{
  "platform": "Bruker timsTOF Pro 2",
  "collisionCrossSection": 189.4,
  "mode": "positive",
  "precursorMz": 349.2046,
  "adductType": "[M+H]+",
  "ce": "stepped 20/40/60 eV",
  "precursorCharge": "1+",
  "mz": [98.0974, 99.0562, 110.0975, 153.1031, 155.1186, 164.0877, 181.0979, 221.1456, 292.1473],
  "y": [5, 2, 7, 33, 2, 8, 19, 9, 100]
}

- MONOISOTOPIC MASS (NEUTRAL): 348.1962
- Deduce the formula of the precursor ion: C18H26FN4O2+
- Exercise: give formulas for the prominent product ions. 292.1473 C15H19FN3O2+, 221.1456 C13H18FN2+, 181.0979 C9H13N2O2+, 164.0877 C10H11FN+, 110.0975 C7H12N+
- Give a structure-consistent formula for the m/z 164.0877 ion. C10H11FN+
- Assign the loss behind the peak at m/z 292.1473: C3H7N
- Top-ranked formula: C18H25FN4O2
- Degrees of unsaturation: 8
- functional_groups: amide; tertiary amine; aniline nitrogen; urea; benzene ring; piperidine; aryl fluoride
- Top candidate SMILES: CC(C(=O)NC(=O)NC1CC1)N1CCC(Nc2ccc(F)cc2)CC1
